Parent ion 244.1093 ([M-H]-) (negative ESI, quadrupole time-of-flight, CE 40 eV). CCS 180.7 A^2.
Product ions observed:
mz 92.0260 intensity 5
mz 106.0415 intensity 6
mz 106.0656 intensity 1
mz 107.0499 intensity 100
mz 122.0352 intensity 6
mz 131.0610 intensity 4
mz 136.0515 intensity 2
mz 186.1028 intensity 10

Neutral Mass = 245.1164
Formula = C13H15N3O2
Smiles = n1[nH]c(NC(=O)COc2cccc(C)c2)cc1C
